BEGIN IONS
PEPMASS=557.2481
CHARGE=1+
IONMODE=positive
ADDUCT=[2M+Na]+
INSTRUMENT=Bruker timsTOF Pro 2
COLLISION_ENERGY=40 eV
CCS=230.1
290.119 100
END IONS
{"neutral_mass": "267.1293", "formula": "C14H21NO2S", "fragments": "290.119 C14H21NNaO2S+"}
